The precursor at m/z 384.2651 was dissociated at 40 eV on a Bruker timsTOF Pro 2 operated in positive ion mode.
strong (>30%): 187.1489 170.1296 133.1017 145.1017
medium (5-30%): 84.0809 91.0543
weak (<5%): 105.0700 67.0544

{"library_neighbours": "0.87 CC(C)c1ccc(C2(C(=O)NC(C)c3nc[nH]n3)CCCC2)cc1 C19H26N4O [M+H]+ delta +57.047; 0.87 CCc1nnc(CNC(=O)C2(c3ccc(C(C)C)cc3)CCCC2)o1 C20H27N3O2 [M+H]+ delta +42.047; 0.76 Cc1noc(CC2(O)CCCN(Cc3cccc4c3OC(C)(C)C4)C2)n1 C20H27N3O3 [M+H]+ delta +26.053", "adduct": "[M+H]+", "candidate_formulas": "C15H35ClFN7O (+0.7 ppm), C23H33N3O2 (+1.4 ppm), C21H38NO3P (-2.9 ppm), C20H34F5N (-8.7 ppm); 32 CHNOPSFCl formulas within 10 ppm", "formula": "C23H33N3O2", "fragments": "187.1489 C14H19+; 170.1296 C8H16N3O+; 145.1017 C11H13+; 133.1017 C10H13+; 84.0809 C5H10N+", "smiles": "CC(C)c1ccc(C2(C(=O)N3CCCC(N4CCNC4=O)C3)CCCC2)cc1"}
